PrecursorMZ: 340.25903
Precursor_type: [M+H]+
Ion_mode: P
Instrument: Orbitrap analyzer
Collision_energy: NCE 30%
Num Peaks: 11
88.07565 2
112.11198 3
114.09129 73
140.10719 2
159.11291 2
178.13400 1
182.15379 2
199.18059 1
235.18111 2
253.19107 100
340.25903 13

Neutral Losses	C4H9NO (morpholine) to 253.19107
Formula	C18H33N3O3
Smiles	O=C(CN1CCCC1CO)NCC1(N2CCOCC2)CCCCC1
